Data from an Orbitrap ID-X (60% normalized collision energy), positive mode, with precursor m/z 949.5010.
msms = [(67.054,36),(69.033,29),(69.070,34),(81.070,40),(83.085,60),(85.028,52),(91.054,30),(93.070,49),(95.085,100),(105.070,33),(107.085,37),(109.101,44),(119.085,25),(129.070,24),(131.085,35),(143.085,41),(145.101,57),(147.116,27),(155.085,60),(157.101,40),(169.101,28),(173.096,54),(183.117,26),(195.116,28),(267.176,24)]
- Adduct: [M+H]+
- Exact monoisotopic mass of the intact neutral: 948.4930
- Proposed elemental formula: C46H76O20
- Fragmentation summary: 95.085 C7H11+; 85.028 C4H5O2+; 83.085 C6H11+
- Neutral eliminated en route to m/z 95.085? C39H66O20
- Structurally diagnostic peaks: 69.070 = prenyl cation
- Which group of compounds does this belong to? Lipids and lipid-like molecules > Steroids and steroid derivatives > Steroidal glycosides
- Candidate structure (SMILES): CC(C)=C(C)CC(O)C(C)C1CCC2C3C4OC4C4(O)CC(OC5OC(CO)C(OC6OC(CO)C(OC7OC(CO)C(O)C(O)C7O)C(O)C6O)C(O)C5O)CC(O)C4(C)C3CCC12C
